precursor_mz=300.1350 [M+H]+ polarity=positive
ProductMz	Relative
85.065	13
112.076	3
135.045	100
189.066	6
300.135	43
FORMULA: C16H17N3O3
FRAGMENTS: 189.066 C10H9N2O2+, 85.065 C5H9O+
SMILES: COc1ccc(-c2nc(C#N)c(NCC3CCCO3)o2)cc1
INSTRUMENT: Bruker timsTOF Pro 2
COLLISION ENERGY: 20 eV
CCS: 176.2
